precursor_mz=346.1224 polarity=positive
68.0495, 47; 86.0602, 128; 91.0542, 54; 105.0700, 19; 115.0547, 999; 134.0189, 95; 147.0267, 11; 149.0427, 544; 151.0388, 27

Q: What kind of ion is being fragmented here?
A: [M+H]+
Q: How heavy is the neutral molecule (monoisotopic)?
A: 345.1147
Q: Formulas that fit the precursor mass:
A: C17H16F5NO (-0.2 ppm), C17H19N3O3S (+1.2 ppm), C15H18F3N3OS (+8.3 ppm), C13H21ClN5O2P (+8.6 ppm); 72 CHNOPSFCl formulas within 10 ppm
Q: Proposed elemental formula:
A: C17H19N3O3S
Q: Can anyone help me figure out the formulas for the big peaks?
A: 149.0427 C9H9S+; 134.0189 C8H6S+; 115.0547 C9H7+; 91.0542 C7H7+; 86.0602 C4H8NO+; 68.0495 C4H6N+
Q: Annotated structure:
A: Cc1noc(C2CC(O)CN2C(=O)C2SCCc3ccccc32)n1
Q: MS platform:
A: Bruker timsTOF Pro 2
Q: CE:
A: 60 eV
Q: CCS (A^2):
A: 175.9
